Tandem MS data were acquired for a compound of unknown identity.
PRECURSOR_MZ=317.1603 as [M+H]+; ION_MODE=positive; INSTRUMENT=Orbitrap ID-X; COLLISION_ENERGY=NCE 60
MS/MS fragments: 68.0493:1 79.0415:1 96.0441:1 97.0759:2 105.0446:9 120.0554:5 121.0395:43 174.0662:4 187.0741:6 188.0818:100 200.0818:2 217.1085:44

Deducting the [M+H]+ adduct from the precursor gives 317.1603 - 1.0073 = 316.1530 Da.
Filtering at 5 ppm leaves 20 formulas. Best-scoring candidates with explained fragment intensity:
C16H20N4O3 -1.6 ppm, 100%
C8H22ClFN8O2 -2.5 ppm, 69%
C9H17FN10O2 +3.2 ppm, 98%
Looks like C16H20N4O3 is the answer: fragments fit, -1.6 ppm, RDBE 9.
Main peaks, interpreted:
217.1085 C11H13N4O+, loss of a Boc group, as isobutene + CO2 (C5H8O2)
188.0818 C10H10N3O+, loss of C6H11NO2
187.0741 C10H9N3O+, loss of C6H12NO2
174.0662 C9H8N3O+, loss of C7H13NO2
121.0395 C6H5N2O+, loss of C10H16N2O2
120.0554 C6H6N3+, loss of C10H15NO3
105.0446 C6H5N2+, loss of C10H16N2O3
Formula C16H20N4O3 - structure CC(C)(C)OC(=O)N1CC(Cc2nc(-c3ccncc3)no2)C1.
